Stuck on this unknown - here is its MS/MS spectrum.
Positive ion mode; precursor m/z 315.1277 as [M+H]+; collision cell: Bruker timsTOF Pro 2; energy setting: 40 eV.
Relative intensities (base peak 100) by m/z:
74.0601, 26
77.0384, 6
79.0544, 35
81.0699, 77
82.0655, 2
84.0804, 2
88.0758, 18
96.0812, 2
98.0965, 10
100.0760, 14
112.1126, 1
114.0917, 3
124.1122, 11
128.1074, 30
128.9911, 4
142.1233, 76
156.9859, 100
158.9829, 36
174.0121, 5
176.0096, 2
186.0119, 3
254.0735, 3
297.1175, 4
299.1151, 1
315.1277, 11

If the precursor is [M+H]+, then M = 315.1277 - 1.0073 = 314.1204 Da.
Accurate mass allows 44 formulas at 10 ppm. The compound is C15H20ClFN2O2 (+2.2 ppm, 6 rings plus double bonds).
Fragment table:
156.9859 C7H3ClFO+, loss of C8H18N2O
142.1233 C8H16NO+, loss of C7H5ClFNO
128.1074 C7H14NO+, loss of C8H7ClFNO
124.1122 C8H14N+, loss of C7H7ClFNO2
100.0760 C5H10NO+, loss of C10H11ClFNO
88.0758 C4H10NO+, loss of C11H11ClFNO
81.0699 C6H9+, loss of C9H12ClFN2O2
79.0544 C6H7+, loss of C9H14ClFN2O2
74.0601 C3H8NO+, loss of C12H13ClFNO
Observed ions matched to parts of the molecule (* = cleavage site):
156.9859 *C(=O)c1cccc(Cl)c1F
142.1233 *CC1CCCCN1CCO
128.1074 *C1CCCCN1CCO
124.1122 *CCN1CCCCC1C*
Our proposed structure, O=C(NCC1CCCCN1CCO)c1cccc(Cl)c1F, matches the formula C15H20ClFN2O2.
